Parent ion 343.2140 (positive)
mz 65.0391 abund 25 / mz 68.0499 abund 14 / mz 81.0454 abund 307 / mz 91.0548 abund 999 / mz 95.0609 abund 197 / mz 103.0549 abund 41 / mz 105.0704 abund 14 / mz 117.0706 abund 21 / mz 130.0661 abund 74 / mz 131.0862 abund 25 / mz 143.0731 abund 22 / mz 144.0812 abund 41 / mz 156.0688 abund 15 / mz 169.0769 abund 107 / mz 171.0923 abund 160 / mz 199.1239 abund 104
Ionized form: [M+H]+. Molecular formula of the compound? C19H26N4O2. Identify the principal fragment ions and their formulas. 199.1239 C13H15N2+; 103.0549 C8H7+; 95.0609 C5H7N2+; 91.0548 C7H7+; 81.0454 C4H5N2+. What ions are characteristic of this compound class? 91.0548 = benzyl/tropylium. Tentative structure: C(CCc1ccccc1)n1ccnc1CNC(=O)N1CCOC(C)C1. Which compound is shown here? 2-methyl-N-{[1-(3-phenylpropyl)-1H-imidazol-2-yl]methyl}morpholine-4-carboxamide. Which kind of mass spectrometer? Bruker timsTOF Pro 2. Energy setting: 60 eV. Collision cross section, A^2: 183.5.
